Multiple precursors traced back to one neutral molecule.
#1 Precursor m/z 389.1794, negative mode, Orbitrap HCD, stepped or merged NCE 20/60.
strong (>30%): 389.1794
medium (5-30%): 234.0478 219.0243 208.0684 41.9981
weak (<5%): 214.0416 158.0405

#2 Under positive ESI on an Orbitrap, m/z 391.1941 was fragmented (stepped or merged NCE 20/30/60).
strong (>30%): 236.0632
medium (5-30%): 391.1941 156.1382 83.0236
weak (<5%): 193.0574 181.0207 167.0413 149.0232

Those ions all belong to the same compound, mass 390.1867 from 389.1794 as [M-H]-; 390.1868 from 391.1941 as [M+H]+.
Formula	C20H24F2N4O2
Fragments	from the [M-H]- precursor, 208.0684 C10H8F2N3-; 158.0405 C10H5FN-; 41.9981 CNO-
Smiles	Cn1nc(-c2ccc(F)cc2F)cc1NC(=O)N1CCCC2(CCOCC2)C1
